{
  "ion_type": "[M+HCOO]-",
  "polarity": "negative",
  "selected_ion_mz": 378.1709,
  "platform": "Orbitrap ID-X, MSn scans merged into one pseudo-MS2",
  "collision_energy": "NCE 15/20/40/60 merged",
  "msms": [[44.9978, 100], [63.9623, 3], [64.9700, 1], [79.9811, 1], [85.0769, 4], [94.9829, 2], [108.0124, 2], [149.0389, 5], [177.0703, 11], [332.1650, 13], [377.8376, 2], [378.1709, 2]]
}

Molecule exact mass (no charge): 333.1722. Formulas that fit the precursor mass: C13H25FN5O2P (-0.9 ppm), C14H27N3O4S (+1.4 ppm), C17H24ClN5 (+2.0 ppm), C10H26F2N5O3P (-4.3 ppm); 17 CHNOPSFCl formulas within 5 ppm. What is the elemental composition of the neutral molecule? C14H27N3O4S. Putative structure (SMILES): CCS(=O)(=O)N1CCN(C(=O)NC2CCOC(C)(C)C2)CC1.
